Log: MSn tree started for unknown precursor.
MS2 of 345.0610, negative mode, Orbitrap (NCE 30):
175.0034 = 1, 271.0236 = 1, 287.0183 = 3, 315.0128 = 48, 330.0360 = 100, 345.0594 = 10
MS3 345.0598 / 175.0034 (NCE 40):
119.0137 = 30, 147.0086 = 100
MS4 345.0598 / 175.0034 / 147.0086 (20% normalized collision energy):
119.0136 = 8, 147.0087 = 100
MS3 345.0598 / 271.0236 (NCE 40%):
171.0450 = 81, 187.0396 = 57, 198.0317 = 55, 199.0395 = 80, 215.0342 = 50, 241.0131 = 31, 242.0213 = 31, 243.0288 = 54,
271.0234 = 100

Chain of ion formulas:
C17H13O8-, minus C8H10O4 gives C9H3O4-, minus CO gives C8H3O3-
C17H13O8-, minus C3H6O2 gives C14H7O6-
Q: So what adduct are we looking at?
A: [M-H]-
Q: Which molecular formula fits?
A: C17H14O8
Q: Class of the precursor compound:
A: Phenylpropanoids and polyketides > Flavonoids > O-methylated flavonoids
Q: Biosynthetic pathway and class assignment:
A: Shikimates and Phenylpropanoids > Flavonoids
Q: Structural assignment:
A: COc1c(O)cc2oc(-c3ccc(O)c(O)c3)c(OC)c(=O)c2c1O
Q: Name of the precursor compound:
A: Axillarin
Q: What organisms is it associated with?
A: Artemisia annua, Iva hayesiana, Iva axillaris, Francoeuria undulata and others
